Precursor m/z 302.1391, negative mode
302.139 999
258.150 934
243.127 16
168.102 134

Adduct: [M-H]-
Formula: C17H21NO4
Fragments: 258.150 C16H20NO2-, 168.102 C9H14NO2-
Neutral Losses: CO2 (carbon dioxide) to 258.150
Smiles: CN(Cc1ccc(C(=O)O)cc1)C(=O)C1CC12CCOCC2
Instrument: Bruker timsTOF Pro 2
Collision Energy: 20 eV
Ccs: 197.2
